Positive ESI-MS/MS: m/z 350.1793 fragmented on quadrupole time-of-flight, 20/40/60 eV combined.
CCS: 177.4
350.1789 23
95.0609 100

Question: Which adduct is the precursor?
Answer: [M+H]+
Question: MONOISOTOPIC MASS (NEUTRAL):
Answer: 349.1714
Question: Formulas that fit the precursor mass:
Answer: C17H21F2N5O (+1.7 ppm), C15H26F2N3O2P (-3.0 ppm), C15H27NO8 (-4.7 ppm), C20H20FN5 (+5.0 ppm), C12H27F3N3O3P (-6.3 ppm); 39 CHNOPSFCl formulas within 10 ppm
Question: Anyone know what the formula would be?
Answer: C17H21F2N5O
Question: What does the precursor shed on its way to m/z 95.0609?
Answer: C12H15F2N3O
Question: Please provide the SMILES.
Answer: CN(CC1CC(F)CN1Cc1ccnn1C)C(=O)c1ccncc1F
